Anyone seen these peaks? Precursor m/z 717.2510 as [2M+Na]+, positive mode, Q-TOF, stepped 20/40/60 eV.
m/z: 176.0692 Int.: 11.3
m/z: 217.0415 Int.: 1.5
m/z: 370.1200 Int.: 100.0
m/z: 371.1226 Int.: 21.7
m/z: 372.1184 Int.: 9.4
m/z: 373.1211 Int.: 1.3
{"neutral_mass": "347.1304", "formula": "C17H21N3O3S", "rdbe": "9", "smiles": "Cc1cc(-c2csc(NC(=O)CCCNC(=O)C3CC3)n2)c(C)o1"}
